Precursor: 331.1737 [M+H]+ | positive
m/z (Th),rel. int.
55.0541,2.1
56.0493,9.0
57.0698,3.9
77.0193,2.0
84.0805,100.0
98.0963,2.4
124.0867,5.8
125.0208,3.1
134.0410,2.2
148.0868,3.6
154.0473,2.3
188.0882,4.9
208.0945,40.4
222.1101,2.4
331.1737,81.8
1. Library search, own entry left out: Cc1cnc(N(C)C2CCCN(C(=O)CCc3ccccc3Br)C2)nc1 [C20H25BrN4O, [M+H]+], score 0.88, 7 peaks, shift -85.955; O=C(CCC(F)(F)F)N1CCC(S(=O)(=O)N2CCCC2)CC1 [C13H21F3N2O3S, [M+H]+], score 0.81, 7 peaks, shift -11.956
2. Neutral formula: C15H21F3N4O
3. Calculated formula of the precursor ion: C15H22F3N4O+
4. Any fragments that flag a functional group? 84.0805 = tetrahydropyridinium (piperidine type), 57.0698 = butyl cation
5. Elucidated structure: Cc1cnc(N(C)C2CCCN(C(=O)CCC(F)(F)F)C2)nc1
6. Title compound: 4,4,4-trifluoro-1-{3-[methyl(5-methylpyrimidin-2-yl)amino]piperidin-1-yl}butan-1-one
7. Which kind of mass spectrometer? Orbitrap ID-X
8. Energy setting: stepped or merged NCE 20/45/60
